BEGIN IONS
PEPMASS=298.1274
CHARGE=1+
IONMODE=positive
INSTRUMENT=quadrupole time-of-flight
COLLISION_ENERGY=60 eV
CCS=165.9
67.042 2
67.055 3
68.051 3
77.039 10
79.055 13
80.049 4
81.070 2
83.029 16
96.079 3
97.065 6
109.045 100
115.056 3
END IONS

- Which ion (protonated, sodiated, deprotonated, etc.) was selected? [M+H]+
- State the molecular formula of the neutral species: C15H20FNO2S
- What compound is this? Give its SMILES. CSC1(CNC(=O)Cc2ccccc2F)CCOCC1
